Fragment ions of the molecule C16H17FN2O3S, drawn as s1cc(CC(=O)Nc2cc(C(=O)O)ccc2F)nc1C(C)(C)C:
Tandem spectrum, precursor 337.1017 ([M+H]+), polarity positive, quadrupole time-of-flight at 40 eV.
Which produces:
154.069, 100% = C8H12NS+; 98.006, 43% = C4H4NS+; 138.035, 6% = C7H5FNO+; 70.995, 5%; 112.022, 5%; 156.066, 5%; 182.064, 4% = C9H12NOS+; 110.041, 3% = C6H5FN+; 100.002, 2%; 121.065, 2%
CCS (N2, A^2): 182.4
